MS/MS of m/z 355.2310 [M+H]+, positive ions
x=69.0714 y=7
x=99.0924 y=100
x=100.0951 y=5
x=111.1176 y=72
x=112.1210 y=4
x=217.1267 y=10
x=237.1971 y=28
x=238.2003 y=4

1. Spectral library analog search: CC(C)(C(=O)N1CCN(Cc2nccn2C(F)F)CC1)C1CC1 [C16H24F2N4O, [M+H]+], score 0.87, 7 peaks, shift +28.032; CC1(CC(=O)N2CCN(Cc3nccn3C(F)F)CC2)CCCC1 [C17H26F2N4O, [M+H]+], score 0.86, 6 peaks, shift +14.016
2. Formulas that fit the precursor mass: C20H32ClFN2 (-0.2 ppm), C17H35FO4S (-0.8 ppm), C18H28F2N4O (+1.7 ppm), C20H34O3S (+2.4 ppm); 30 CHNOPSFCl formulas within 10 ppm
3. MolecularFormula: C18H28F2N4O
4. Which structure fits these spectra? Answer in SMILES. CC1(C)CCCCC1C(=O)N1CCN(Cc2nccn2C(F)F)CC1
5. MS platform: Bruker timsTOF Pro 2
6. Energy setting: 40 eV
7. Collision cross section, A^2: 185.8
